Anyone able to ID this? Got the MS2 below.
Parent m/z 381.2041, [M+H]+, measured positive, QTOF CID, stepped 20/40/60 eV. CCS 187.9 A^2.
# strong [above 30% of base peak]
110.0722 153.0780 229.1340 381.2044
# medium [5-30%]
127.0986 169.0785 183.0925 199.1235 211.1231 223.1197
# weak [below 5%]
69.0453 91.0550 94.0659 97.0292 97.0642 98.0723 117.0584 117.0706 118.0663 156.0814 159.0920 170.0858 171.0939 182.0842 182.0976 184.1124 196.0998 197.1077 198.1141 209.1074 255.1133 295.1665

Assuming [M+H]+, subtracting the adduct gives 381.2041 - 1.0073 = 380.1968 Da for the neutral.
62 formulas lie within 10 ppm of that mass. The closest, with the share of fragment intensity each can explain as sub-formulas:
C17H25FN6O3 -1.0 ppm, 98%
C11H26FN10O2P +1.7 ppm, 99%
C20H24N6O2 +2.0 ppm, 100%
C15H25ClN10 +4.2 ppm, 100%
No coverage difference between C20H24N6O2 and C15H25ClN10 was observed; formula = C20H24N6O2 (+2.0 ppm, RDBE 12).
Reading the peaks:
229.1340 C14H17N2O+, loss of C6H8N4O
199.1235 C13H15N2+, loss of C7H10N4O2
169.0785 C11H9N2+, loss of C9H16N4O2
153.0780 C6H9N4O+, loss of C14H16N2O
110.0722 C5H8N3+, loss of C15H17N3O2
Conclusion: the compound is Cc1nc(CCNC(=O)C2CCOC2c2ccnn2-c2ccccc2C)n[nH]1, formula C20H24N6O2.
